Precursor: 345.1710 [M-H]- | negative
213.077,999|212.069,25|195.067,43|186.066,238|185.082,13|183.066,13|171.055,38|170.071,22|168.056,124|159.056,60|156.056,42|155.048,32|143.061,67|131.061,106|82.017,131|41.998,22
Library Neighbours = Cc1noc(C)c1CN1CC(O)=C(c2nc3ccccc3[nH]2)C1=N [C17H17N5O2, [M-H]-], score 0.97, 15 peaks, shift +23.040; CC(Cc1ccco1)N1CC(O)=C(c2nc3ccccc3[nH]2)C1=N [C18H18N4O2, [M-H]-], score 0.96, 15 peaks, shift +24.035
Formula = C21H22N4O
Fragments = 213.077 C11H9N4O-, 195.067 C11H7N4-, 186.066 C10H8N3O-, 168.056 C10H6N3-, 159.056 C9H7N2O-, 156.056 C9H6N3-, 143.061 C9H7N2-, 131.061 C8H7N2-
Groups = benzene ring, imidazole
Smiles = c1(CCC(C)N2CC(O)=C(c3nc4ccccc4[nH]3)C2=N)ccccc1
Instrument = Orbitrap ID-X
Collision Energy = NCE 60
